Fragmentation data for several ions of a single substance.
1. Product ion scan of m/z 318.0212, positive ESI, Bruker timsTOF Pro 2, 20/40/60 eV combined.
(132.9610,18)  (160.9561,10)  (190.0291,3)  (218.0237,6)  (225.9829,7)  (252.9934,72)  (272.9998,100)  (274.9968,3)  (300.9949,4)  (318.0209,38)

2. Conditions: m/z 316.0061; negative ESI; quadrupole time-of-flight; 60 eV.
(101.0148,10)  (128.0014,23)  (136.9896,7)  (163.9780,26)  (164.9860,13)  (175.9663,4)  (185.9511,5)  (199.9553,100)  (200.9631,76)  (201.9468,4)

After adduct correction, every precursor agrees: 317.0139 from 318.0212 as [M+H]+, 317.0134 from 316.0061 as [M-H]-.
Q: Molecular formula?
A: C12H10Cl2FN3O2
Q: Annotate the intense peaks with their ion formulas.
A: from the [M+H]+ precursor, 300.9949 C12H8Cl2FN2O2+; 272.9998 C11H8Cl2FN2O+; 252.9934 C11H7Cl2N2O+
Q: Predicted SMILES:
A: NC(=O)C1CC(F)CN1c1nc2cc(Cl)cc(Cl)c2o1
